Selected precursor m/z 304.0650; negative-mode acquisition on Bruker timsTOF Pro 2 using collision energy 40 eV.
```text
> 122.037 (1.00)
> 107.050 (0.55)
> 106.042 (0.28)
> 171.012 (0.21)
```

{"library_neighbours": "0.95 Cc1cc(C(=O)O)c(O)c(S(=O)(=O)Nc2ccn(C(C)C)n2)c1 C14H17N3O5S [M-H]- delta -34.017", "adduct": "[M-H]-", "neutral_mass": "305.0722", "formula": "C15H15NO4S", "fragments": "171.012 C7H7O3S-, 107.050 C7H7O-, 106.042 C7H6O-", "groups": "phenol; aniline nitrogen; sulfonamide; benzene ring", "smiles": "Cc1ccc(O)c(S(=O)(=O)N2CCOc3ccccc32)c1"}
